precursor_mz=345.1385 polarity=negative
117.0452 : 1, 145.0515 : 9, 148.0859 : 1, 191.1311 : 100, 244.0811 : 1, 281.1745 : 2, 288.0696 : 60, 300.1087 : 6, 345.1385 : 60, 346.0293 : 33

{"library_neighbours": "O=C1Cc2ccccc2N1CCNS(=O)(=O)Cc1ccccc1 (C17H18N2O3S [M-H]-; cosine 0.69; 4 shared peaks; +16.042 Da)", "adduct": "[M-H]-", "formula": "C17H22N4O2S", "precursor_ion": "C17H21N4O2S-", "fragments": "288.0696 C13H12N4O2S-; 191.1311 C10H15N4-", "smiles": "Cc1n[nH]c(C2CN(S(=O)(=O)Cc3ccccc3)CC2C2CC2)n1", "name": "5-[(3S,4S)-4-cyclopropyl-1-phenylmethanesulfonylpyrrolidin-3-yl]-3-methyl-1H-1,2,4-triazole", "instrument": "Bruker timsTOF Pro 2", "collision_energy": "20 eV", "ccs": "188.6"}
